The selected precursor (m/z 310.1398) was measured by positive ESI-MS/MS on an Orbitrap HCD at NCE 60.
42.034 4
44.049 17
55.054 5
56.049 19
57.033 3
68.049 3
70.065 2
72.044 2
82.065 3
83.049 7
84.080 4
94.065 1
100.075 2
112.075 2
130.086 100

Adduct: [M+H]+
Anyone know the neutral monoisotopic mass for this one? 309.1325
Identify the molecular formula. C14H19N3O5
Top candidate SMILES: O=C(CCN1CC(O)CC1CO)Nc1ccccc1[N+](=O)[O-]
